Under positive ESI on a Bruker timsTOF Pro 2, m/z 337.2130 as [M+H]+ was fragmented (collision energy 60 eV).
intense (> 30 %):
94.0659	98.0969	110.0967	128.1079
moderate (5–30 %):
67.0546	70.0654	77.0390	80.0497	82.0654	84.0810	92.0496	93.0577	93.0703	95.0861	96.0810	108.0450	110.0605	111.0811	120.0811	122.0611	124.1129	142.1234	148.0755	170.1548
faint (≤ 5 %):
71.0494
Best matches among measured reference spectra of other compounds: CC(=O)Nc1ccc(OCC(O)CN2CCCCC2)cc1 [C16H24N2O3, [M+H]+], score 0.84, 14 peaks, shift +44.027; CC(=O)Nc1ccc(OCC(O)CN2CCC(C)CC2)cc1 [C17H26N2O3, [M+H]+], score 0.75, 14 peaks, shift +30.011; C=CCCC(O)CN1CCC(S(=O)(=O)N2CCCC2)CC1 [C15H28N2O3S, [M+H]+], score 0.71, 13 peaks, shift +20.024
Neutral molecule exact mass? 336.2049
What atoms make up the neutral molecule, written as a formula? C18H28N2O4
Assign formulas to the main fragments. 128.1079 C7H14NO+, 122.0611 C7H8NO+, 120.0811 C8H10N+, 110.0967 C7H12N+, 98.0969 C6H12N+, 94.0659 C6H8N+, 84.0810 C5H10N+, 77.0390 C6H5+
Diagnostic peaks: 84.0810 = tetrahydropyridinium (piperidine type); 77.0390 = phenyl
Structure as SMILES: CC(=O)Nc1ccc(OCC(O)CN2CCCCC2CCO)cc1
What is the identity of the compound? N-(4-{2-hydroxy-3-[2-(2-hydroxyethyl)piperidin-1-yl]propoxy}phenyl)acetamide
